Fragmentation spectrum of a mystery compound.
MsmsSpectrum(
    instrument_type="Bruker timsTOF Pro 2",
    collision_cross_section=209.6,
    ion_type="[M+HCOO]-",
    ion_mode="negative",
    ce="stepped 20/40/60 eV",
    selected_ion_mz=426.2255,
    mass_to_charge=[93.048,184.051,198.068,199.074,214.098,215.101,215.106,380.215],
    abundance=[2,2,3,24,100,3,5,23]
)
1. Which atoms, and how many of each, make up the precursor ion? C21H28N7O3-
2. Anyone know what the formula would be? C20H27N7O
3. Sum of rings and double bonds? 11
4. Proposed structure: C(C(=O)N1CCCC(Cn2ccnn2)C1)c1c(C)nc2c(c(C)nn2C)c1C
